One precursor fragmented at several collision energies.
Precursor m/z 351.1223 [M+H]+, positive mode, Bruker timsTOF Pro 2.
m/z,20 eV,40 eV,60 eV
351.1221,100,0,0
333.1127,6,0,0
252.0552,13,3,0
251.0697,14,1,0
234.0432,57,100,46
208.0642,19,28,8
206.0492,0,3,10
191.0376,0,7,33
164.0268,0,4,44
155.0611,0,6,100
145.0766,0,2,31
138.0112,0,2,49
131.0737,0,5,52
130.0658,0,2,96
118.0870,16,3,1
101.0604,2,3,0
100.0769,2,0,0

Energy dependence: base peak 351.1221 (C16H20ClN4O3+) at low CE -> 155.0611 (C10H7N2+) at high CE.
Peak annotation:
251.0697 C11H12ClN4O+; 234.0432 C11H9ClN3O+; 208.0642 C10H11ClN3+; 206.0492 C10H9ClN3+; 191.0376 C10H8ClN2+; 155.0611 C10H7N2+; 118.0870 C5H12NO2+
Determine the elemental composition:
C16H19ClN4O3
Annotation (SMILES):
Cc1cn(-c2ccccc2Cl)nc1NC(=O)NC1(CO)CCOC1
Common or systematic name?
3-[1-(2-chlorophenyl)-4-methyl-1H-pyrazol-3-yl]-1-[3-(hydroxymethyl)oxolan-3-yl]urea
